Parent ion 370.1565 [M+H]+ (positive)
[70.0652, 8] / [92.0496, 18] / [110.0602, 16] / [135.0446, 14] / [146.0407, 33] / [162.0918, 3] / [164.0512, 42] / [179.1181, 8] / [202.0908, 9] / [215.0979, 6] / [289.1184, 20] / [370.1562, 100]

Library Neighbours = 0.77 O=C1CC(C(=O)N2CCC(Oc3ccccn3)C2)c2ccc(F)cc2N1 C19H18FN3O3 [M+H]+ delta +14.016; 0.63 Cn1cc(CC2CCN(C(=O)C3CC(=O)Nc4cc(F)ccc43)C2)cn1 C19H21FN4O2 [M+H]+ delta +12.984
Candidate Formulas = C20H20FN3O3 (+1.0 ppm), C18H19F4N3O (+7.6 ppm), C10H23F4N5O3S (+9.3 ppm); 78 CHNOPSFCl formulas within 10 ppm
Formula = C20H20FN3O3
Fragments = 164.0512 C9H7FNO+, 146.0407 C9H5FN+, 92.0496 C6H6N+
Name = 7-fluoro-4-{3-[(pyridin-2-yl)methoxy]pyrrolidine-1-carbonyl}-1,2,3,4-tetrahydroquinolin-2-one
Smiles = O=C1CC(C(=O)N2CCC(OCc3ccccn3)C2)c2ccc(F)cc2N1
Instrument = Bruker timsTOF Pro 2
Collision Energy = stepped 20/40/60 eV
Ccs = 181.0
